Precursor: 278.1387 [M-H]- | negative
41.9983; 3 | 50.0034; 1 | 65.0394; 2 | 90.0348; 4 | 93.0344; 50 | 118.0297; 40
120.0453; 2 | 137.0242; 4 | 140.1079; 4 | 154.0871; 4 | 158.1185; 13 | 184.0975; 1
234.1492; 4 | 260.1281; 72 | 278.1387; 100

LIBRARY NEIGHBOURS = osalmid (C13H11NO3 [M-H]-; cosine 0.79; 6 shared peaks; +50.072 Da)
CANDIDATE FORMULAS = C9H22N5O3P (-0.2 ppm), C10H22ClN5O2 (-0.8 ppm), C8H18FN7O3 (+1.7 ppm), C13H23F2NOS (-3.1 ppm), C15H21NO4 (-3.9 ppm); 7 CHNOPSFCl formulas within 5 ppm
FORMULA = C15H21NO4
DIAGNOSTIC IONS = 41.9983 = cyanate
SMILES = O=C(O)CCCCCCCNC(=O)c1ccccc1O
NAME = Salcaprozic acid
INSTRUMENT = Orbitrap ID-X, MSn scans merged into one pseudo-MS2
COLLISION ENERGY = NCE 20/30/40/45/60 merged
